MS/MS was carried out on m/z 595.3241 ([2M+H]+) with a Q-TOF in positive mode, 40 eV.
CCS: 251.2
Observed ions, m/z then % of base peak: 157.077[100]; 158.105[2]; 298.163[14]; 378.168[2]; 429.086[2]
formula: C16H19N5O
precursor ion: C32H39N10O2+
fragments: 298.163 C16H20N5O+; 157.077 C10H9N2+
smiles: CC(C)Cc1nnc(NCc2cnn(-c3ccccc3)c2)o1
